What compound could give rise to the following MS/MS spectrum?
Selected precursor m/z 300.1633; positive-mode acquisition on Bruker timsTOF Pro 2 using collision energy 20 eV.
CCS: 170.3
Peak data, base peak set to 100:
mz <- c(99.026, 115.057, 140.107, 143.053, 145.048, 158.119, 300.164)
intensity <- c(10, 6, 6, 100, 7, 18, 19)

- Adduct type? [M+H]+
- From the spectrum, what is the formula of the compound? C15H25NO3S
- Enter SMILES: O=C(O)CCC1CCCN(C(=O)CC2CCSCC2)C1
